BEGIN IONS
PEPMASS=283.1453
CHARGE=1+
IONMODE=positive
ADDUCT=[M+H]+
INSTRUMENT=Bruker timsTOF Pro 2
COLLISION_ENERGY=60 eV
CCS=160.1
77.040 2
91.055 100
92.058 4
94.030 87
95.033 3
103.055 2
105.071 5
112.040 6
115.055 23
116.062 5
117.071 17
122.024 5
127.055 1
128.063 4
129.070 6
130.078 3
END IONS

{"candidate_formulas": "C12H21F3N2S (+1.0 ppm), C15H23O3P (-1.6 ppm), C8H20FN6O2P (+3.8 ppm), C17H18N2O2 (+4.2 ppm), C14H22ClF3 (+6.4 ppm); 23 CHNOPSFCl formulas within 10 ppm", "formula": "C17H18N2O2", "smiles": "O=C(c1ncccc1O)N1CCCC1Cc1ccccc1"}
